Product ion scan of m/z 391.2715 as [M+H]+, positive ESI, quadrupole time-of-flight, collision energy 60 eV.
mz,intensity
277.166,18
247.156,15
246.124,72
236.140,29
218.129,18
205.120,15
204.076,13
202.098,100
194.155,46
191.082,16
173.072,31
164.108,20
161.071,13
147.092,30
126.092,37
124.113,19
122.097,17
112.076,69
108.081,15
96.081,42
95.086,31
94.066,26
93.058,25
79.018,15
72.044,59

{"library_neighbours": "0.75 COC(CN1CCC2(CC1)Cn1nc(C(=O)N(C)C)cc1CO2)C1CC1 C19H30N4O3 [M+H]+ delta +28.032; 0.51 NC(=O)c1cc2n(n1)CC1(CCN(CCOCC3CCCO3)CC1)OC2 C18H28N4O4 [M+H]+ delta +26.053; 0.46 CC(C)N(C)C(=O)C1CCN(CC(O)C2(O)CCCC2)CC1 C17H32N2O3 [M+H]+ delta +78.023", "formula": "C21H34N4O3", "fragments": "246.124 C13H16N3O2+, 202.098 C11H12N3O+, 194.155 C12H20NO+, 126.092 C7H12NO+, 112.076 C6H10NO+, 96.081 C6H10N+, 95.086 C7H11+, 72.044 C3H6NO+", "smiles": "COC(CN1CCC2(CC1)Cn1nc(C(=O)N(C)C)cc1CO2)C1CCCC1"}
